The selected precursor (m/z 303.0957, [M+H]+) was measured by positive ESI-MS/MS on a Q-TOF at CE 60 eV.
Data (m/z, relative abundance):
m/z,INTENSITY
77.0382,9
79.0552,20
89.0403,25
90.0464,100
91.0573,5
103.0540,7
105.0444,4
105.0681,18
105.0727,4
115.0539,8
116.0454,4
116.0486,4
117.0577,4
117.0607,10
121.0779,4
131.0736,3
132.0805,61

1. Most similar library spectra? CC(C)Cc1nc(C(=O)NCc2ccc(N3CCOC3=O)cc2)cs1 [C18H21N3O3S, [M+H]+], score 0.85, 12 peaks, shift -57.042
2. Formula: C13H13F3N2O3
3. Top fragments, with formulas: 132.0805 C9H10N+; 117.0577 C8H7N+; 116.0486 C8H6N+; 115.0539 C9H7+; 103.0540 C8H7+; 90.0464 C7H6+; 77.0382 C6H5+
4. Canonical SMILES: O=C(CC(F)(F)F)NCc1ccc(N2CCOC2=O)cc1
